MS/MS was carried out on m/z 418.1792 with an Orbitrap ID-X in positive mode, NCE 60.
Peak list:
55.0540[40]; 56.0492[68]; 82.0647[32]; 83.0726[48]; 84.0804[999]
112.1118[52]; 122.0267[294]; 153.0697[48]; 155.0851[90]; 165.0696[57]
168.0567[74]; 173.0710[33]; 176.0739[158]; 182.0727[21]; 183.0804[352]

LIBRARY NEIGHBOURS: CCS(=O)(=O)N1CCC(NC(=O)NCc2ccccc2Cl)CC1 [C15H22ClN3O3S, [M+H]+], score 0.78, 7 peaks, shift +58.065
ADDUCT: [M+H]+
FORMULA: C21H27N3O4S
FRAGMENTS: 183.0804 C13H11O+, 176.0739 C7H14NO2S+, 165.0696 C13H9+, 153.0697 C12H9+, 122.0267 C3H8NO2S+, 84.0804 C5H10N+, 83.0726 C5H9N+, 56.0492 C3H6N+
DIAGNOSTIC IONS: 84.0804 = tetrahydropyridinium (piperidine type)
SMILES: C(NC(=O)NC1CCN(S(=O)(=O)CC)CC1)c1cccc(Oc2ccccc2)c1
